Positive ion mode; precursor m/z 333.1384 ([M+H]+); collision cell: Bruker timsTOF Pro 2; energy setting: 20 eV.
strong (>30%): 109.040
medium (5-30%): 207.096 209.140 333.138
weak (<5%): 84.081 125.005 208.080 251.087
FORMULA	C16H20N4O2S
SMILES	Cn1cc(C(=O)NC2CCN(C(=O)Cc3cccs3)CC2)cn1
